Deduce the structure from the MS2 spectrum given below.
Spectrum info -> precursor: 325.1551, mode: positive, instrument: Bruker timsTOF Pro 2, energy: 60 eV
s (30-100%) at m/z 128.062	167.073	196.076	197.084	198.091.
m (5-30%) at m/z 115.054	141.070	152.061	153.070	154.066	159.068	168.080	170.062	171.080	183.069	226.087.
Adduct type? [M+H]+
Monoisotopic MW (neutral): 324.1474
Note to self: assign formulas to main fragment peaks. 198.091 C13H12NO+, 197.084 C13H11NO+, 196.076 C13H10NO+, 167.073 C12H9N+, 152.061 C12H8+
Identify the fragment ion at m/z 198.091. C13H12NO+
Interpret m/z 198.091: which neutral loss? C6H9NO2
Provide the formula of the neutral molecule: C19H20N2O3
DBE: 11
Which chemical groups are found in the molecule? amide; alcohol; benzene ring; pyridine; pyrrolidine
Proposed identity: [(2R)-1-[5-(2,3-dihydro-1-benzofuran-5-yl)pyridine-3-carbonyl]pyrrolidin-2-yl]methanol
Structure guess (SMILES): O=C(c1cncc(-c2ccc3c(c2)CCO3)c1)N1CCCC1CO
